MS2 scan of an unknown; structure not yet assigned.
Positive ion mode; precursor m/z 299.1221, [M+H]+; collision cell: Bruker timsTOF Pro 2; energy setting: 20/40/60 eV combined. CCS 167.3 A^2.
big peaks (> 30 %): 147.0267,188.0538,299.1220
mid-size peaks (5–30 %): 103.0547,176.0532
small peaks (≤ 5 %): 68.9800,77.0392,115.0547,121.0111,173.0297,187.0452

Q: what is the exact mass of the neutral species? 298.1140
Give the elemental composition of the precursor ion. C17H19N2OS+
Peak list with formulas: 188.0538 C11H10NS+; 176.0532 C10H10NS+
Interpret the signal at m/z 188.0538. C11H10NS+
Interpret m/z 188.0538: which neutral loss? C6H9NO
Motif-indicating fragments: 77.0392 = phenyl
What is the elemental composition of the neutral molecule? C17H18N2OS
RDB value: 10
List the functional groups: amide, benzene ring, thiazole
Write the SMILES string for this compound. Cc1nc(-c2cccc(CNC(=O)C3CC=CC3)c2)cs1
